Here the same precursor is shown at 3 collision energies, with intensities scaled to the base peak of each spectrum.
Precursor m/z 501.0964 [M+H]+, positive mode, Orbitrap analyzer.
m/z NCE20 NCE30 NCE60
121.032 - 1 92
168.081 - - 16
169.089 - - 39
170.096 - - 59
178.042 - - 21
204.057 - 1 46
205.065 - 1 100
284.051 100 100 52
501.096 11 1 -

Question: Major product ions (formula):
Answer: 284.051 C13H15ClNO2S+, 204.057 C12H11ClN+, 178.042 C10H9ClN+, 170.096 C12H12N+, 168.081 C12H10N+, 121.032 C4H9O2S+
Question: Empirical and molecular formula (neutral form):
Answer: C21H20ClF3N4O3S
Question: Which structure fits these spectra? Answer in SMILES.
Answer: CS(=O)(=O)CCCn1c(Cn2c(=O)n(CC(F)(F)F)c3ccncc32)cc2cc(Cl)ccc21
Question: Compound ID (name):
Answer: Rilematovir
